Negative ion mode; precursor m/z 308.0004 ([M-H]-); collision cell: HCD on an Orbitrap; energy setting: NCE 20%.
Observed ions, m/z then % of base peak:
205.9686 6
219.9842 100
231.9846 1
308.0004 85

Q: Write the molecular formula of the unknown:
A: C10H12ClNO6S
Q: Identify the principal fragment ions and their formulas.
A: 219.9842 C7H7ClNO3S-; 205.9686 C6H5ClNO3S-
Q: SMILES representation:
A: COc1cc(Cl)ccc1S(=O)(=O)NCC(O)C(=O)O
